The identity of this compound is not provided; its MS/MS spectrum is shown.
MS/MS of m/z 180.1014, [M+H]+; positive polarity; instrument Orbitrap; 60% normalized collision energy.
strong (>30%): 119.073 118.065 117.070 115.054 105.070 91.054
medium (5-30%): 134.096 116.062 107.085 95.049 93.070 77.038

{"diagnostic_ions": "91.054 = benzyl/tropylium, 77.038 = phenyl", "formula": "C10H13NO2", "rdbe": "5", "class": "Organic acids and derivatives > Carboxylic acids and derivatives", "groups": "carboxylic acid; primary amine; benzene ring", "smiles": "Cc1cccc(CC(N)C(=O)O)c1", "name": "3-Methyl-L-phenylalanine"}
